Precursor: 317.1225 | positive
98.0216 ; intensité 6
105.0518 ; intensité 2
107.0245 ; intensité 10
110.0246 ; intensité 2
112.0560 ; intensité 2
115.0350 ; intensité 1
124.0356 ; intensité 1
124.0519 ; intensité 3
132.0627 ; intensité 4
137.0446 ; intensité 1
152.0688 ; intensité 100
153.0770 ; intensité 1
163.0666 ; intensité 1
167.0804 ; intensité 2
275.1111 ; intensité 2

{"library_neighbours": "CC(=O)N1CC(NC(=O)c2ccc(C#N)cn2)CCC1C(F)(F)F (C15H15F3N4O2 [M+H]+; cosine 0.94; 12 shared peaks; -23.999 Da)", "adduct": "[M+H]+", "formula": "C13H15F3N4O2", "fragments": "152.0688 C6H9F3N+, 132.0627 C6H8F2N+, 107.0245 C5H3N2O+, 98.0216 C2H3F3N+", "smiles": "C1C(NC(=O)c2cncnc2)CCC(C(F)(F)F)N1C(C)=O", "instrument": "Bruker timsTOF Pro 2", "collision_energy": "40 eV", "ccs": "166.4"}
